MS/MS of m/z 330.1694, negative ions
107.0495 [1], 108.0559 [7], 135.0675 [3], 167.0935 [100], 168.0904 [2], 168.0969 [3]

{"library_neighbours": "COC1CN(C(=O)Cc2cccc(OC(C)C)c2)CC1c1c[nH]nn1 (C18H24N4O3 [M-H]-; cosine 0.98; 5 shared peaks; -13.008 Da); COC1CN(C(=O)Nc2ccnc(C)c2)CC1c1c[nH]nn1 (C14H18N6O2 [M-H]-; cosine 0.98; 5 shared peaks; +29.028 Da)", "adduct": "[M-H]-", "candidate_formulas": "C13H26N5O3P (-2.0 ppm), C15H21N7O2 (+3.0 ppm), C20H21N5 (-9.1 ppm); 32 CHNOPSFCl formulas within 10 ppm", "formula": "C15H21N7O2", "fragments": "167.0935 C7H11N4O-; 108.0559 C5H6N3-", "rdbe": "9", "smiles": "COC1CN(C(=O)Nc2cncc(N(C)C)c2)CC1c1c[nH]nn1", "instrument": "Bruker timsTOF Pro 2", "collision_energy": "stepped 20/40/60 eV", "ccs": "203.5"}
